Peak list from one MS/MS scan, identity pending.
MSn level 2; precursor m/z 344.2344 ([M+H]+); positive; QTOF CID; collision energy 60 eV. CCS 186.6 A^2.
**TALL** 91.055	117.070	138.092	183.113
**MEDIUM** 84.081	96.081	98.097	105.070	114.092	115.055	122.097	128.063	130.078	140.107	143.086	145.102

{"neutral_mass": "343.2260", "precursor_ion": "C20H30N3O2+", "fragments": "183.113 C9H15N2O2+; 145.102 C11H13+; 140.107 C8H14NO+; 138.092 C8H12NO+; 122.097 C8H12N+; 117.070 C9H9+; 98.097 C6H12N+; 91.055 C7H7+", "diagnostic_ions": "91.055 = benzyl/tropylium", "formula": "C20H29N3O2", "rdbe": "8", "groups": "tertiary amine, urea, benzene ring, morpholine, pyrrolidine", "smiles": "O=C(NCC1CN2CCCC2CO1)N1CCC(Cc2ccccc2)C1", "name": "3-benzyl-N-({hexahydro-1H-pyrrolo[2,1-c][1,4]oxazin-3-yl}methyl)pyrrolidine-1-carboxamide"}
